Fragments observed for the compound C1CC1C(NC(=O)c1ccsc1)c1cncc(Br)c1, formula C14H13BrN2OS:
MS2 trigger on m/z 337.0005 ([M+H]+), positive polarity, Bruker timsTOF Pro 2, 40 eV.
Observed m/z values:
337.0005   10.8;
318.9893   3.7;
225.0022   6.1;
209.9919   15.9;
207.9761   11.6;
194.9686   14.8;
185.9553   3.0;
157.9611   9.8;
131.0744   7.3;
130.0661   9.3;
129.0586   5.1;
110.9907   100.0;
82.9966   5.2
Ion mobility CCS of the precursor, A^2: 174.4
